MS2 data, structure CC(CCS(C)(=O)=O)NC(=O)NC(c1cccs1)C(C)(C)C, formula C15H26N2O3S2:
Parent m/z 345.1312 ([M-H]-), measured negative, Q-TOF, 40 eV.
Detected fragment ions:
63.963: 7% "O2S-"
78.986: 100% "CH3O2S-"
82.996: 21% "C4H3S-"
168.082: 17%
168.089: 6%
CCS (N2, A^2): 181.1
